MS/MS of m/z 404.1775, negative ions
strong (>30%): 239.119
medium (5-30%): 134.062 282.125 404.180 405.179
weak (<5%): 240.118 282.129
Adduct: [M-H]-
Candidate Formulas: C24H24FN3O2 (-1.2 ppm), C16H28F5N3OS (-6.3 ppm), C11H26F3N9O2S (-8.5 ppm); 103 CHNOPSFCl formulas within 10 ppm
Formula: C24H24FN3O2
Smiles: c1cc(F)ccc1CCNC(=O)N(Cc1ccccc1)Cc1cccc(C(N)=O)c1
Instrument: Bruker timsTOF Pro 2
Collision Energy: 20/40 eV combined
Ccs: 199.6
